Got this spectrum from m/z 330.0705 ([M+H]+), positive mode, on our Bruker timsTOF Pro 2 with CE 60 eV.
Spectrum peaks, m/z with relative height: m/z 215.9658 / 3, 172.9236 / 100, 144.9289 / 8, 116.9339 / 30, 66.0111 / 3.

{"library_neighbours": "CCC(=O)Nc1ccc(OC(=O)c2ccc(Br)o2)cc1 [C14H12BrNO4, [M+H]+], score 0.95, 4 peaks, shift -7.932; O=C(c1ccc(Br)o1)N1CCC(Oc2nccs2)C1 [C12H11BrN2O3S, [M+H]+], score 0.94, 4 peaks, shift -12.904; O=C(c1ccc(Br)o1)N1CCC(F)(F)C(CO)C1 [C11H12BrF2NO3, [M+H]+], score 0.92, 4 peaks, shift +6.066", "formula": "C14H20BrNO3", "fragments": "172.9236 C5H2BrO2+; 144.9289 C4H2BrO+; 116.9339 C3H2Br+", "smiles": "C1CCCC(OCCNC(=O)c2ccc(Br)o2)C1C"}
